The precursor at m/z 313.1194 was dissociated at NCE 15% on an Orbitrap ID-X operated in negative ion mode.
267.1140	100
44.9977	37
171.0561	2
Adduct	[M+HCOO]-
Neutral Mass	268.1212
Candidate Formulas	C16H16N2O2 (+0.1 ppm), C8H20N4O4S (+2.5 ppm), C11H19F3N2S (-3.4 ppm); 11 CHNOPSFCl formulas within 5 ppm
Formula	C16H16N2O2
Precursor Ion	C17H17N2O4-
Fragments	267.1140 C16H15N2O2-
Rdbe	10
Groups	amide; alcohol; benzene ring; pyridine
Smiles	O=C(NC1C=CC(CO)C1)c1cccc2cnccc12
